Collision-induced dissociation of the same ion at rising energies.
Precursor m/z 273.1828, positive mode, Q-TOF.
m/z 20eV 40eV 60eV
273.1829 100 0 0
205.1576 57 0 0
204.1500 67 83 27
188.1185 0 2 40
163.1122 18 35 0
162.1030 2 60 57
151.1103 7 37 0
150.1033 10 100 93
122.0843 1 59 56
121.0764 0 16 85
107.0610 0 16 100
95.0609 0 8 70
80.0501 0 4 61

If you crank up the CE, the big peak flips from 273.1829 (C14H21N6+) to 107.0610 (C6H7N2+).
Question: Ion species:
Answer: [M+H]+
Question: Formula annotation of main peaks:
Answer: 205.1576 C12H19N3+, 204.1500 C12H18N3+, 188.1185 C11H14N3+, 163.1122 C9H13N3+, 162.1030 C9H12N3+, 150.1033 C8H12N3+, 122.0843 C7H10N2+, 121.0764 C7H9N2+
Question: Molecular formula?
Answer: C14H20N6
Question: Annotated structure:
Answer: CC(C)c1nccc(N2CCC(n3ccnn3)CC2)n1
